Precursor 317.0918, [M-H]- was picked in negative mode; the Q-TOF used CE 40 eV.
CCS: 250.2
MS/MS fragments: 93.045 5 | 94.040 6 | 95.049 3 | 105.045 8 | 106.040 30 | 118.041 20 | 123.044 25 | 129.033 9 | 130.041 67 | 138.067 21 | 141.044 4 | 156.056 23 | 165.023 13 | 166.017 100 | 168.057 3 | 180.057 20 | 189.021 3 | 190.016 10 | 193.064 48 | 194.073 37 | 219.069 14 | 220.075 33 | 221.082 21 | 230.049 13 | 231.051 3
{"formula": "C14H15ClN6O", "groups": "methoxy; nitrile; pyridine; pyrrolidine; aryl chloride", "smiles": "COC1CN(c2ncc(Cl)c(C)c2C#N)CC1c1c[nH]nn1"}
